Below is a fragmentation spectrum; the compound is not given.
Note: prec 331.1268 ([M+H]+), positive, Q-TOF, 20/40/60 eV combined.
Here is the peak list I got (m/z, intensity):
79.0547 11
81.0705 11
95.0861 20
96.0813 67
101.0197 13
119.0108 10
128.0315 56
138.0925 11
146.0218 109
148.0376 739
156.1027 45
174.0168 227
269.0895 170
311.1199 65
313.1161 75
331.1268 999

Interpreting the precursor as [M+H]+ gives M = 331.1268 - 1.0073, i.e. 330.1195 Da.
Elemental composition C15H17F3N2O3 (+1.2 ppm, RDBE 7), picked from 65 formulas within 10 ppm.
Going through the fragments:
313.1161 C15H16F3N2O2+, loss of water (H2O)
269.0895 C13H12F3N2O+, loss of C2H6O2
174.0168 C7H3F3NO+, loss of C8H15NO2
148.0376 C6H5F3N+, loss of C9H13NO3
146.0218 C6H3F3N+, loss of C9H15NO3
Structural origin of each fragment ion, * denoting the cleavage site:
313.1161 *C(=O)CCC1CCCN(C(=O)c2ccncc2C(F)(F)F)C1
269.0895 *CC1CCCN(C(=O)c2ccncc2C(F)(F)F)C1
174.0168 *C(=O)c1ccncc1C(F)(F)F
148.0376 *c1ccncc1C(F)(F)F
These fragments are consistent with 3-{1-[3-(trifluoromethyl)pyridine-4-carbonyl]piperidin-3-yl}propanoic acid, C15H17F3N2O3 (O=C(O)CCC1CCCN(C(=O)c2ccncc2C(F)(F)F)C1).
